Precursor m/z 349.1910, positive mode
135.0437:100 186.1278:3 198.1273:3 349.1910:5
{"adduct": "[M+H]+", "candidate_formulas": "C22H24N2O2 (-0.2 ppm), C19H28ClF3 (+1.6 ppm), C10H27F2N6O3P (-3.8 ppm), C11H26F2N4O6 (+4.8 ppm); 21 CHNOPSFCl formulas within 5 ppm", "formula": "C22H24N2O2", "fragments": "135.0437 C8H7O2+", "diagnostic_ions": "135.0437 = methylenedioxybenzyl or methoxybenzoyl", "smiles": "c1cc(C(=O)N2CCc3cn(CCC)c4cccc(c34)C2)ccc1OC", "instrument": "Orbitrap ID-X", "collision_energy": "NCE 30%"}
